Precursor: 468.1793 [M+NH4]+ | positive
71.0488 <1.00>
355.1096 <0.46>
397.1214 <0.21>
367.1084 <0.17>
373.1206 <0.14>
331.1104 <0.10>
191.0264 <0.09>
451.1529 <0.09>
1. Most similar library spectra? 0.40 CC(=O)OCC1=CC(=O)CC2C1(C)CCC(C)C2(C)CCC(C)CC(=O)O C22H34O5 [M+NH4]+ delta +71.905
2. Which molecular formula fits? C23H27ClO7
3. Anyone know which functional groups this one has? alcohol, benzene ring, aryl chloride
4. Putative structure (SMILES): OCC1OC(c2ccc(Cl)c(Cc3ccc(OC4CCOC4)cc3)c2)C(O)C(O)C1O
5. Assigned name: Empagliflozin
6. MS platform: Orbitrap ID-X
7. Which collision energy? 15% (normalized)
